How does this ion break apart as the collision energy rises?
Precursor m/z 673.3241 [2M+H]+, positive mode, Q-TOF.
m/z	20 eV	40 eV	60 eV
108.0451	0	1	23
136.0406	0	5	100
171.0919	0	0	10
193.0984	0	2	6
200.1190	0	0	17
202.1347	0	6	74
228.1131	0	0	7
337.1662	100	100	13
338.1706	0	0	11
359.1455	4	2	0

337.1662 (C19H21N4O2+) dominates at low energy and 136.0406 (C7H6NO2+) at high energy.
FRAGMENTS: 337.1662 C19H21N4O2+; 202.1347 C12H16N3+; 200.1190 C12H14N3+; 171.0919 C11H11N2+; 136.0406 C7H6NO2+; 108.0451 C6H6NO+
FORMULA: C19H20N4O2
SMILES: N#Cc1ccccc1N1CCCN(C(=O)c2conc2C2CC2)CC1
